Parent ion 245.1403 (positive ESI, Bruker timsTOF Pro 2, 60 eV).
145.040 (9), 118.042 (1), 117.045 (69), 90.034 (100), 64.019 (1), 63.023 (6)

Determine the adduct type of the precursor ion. [M+H]+. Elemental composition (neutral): C13H16N4O. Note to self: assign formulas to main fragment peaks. 145.040 C8H5N2O+, 117.045 C7H5N2+. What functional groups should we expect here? amide; secondary amine; benzene ring; piperazine; pyrazole. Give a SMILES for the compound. CC1CNCCN1C(=O)c1ccc2[nH]ncc2c1. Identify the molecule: 5-(2-methylpiperazine-1-carbonyl)-1H-indazole.
